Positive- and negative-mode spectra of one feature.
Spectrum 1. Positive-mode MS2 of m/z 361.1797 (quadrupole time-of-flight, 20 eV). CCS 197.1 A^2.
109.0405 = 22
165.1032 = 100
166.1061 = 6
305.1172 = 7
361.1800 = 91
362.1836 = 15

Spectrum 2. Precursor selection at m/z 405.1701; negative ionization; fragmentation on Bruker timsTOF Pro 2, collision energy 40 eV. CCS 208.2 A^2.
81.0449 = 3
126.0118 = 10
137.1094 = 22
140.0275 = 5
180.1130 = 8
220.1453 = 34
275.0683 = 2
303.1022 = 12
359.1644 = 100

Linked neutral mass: 360.1724 from 361.1797 as [M+H]+; 360.1719 from 405.1701 as [M+HCOO]-
formula: C19H25ClN4O
fragments: from the [M+HCOO]- precursor, 359.1644 C19H24ClN4O-, 303.1022 C15H16ClN4O-, 220.1453 C12H18N3O-, 137.1094 C8H13N2-, 126.0118 C6H5ClN-
smiles: Cc1nn(C(C)(C)C)cc1C(=O)NC1CCN(c2ccc(Cl)cc2)C1
name: 1-tert-butyl-N-[1-(4-chlorophenyl)pyrrolidin-3-yl]-3-methyl-1H-pyrazole-4-carboxamide
